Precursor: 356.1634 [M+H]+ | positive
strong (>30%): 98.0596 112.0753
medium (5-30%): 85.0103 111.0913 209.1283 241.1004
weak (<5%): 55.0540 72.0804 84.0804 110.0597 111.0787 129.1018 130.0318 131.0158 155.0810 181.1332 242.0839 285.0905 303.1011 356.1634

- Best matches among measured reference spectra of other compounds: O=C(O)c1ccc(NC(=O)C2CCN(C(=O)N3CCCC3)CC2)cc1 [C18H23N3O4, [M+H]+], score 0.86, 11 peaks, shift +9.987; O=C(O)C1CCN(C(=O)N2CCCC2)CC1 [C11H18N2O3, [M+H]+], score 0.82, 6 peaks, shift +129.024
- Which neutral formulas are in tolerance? C11H23ClF5N5 (-0.3 ppm), C14H27FNO6P (+0.3 ppm), C16H25N3O4S (-1.3 ppm), C20H17N7 (+4.4 ppm); 29 CHNOPSFCl formulas within 5 ppm
- Provide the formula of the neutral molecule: C16H25N3O4S
- Annotated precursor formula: C16H26N3O4S+
- Identify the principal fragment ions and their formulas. 241.1004 C11H17N2O2S+; 209.1283 C11H17N2O2+; 112.0753 C6H10NO+; 111.0913 C6H11N2+; 98.0596 C5H8NO+; 85.0103 C4H5S+; 84.0804 C5H10N+; 55.0540 C4H7+
- Are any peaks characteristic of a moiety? 84.0804 = tetrahydropyridinium (piperidine type)
- Substructure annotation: carboxylic acid; amide; urea; thioether; piperidine; pyrrolidine
- Proper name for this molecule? rac-(2R,4R)-4-[1-(pyrrolidine-1-carbonyl)piperidine-4-amido]thiolane-2-carboxylic acid
- SMILES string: O=C(NC1CSC(C(=O)O)C1)C1CCN(C(=O)N2CCCC2)CC1
- Instrument: Orbitrap ID-X
- CE: NCE 30%
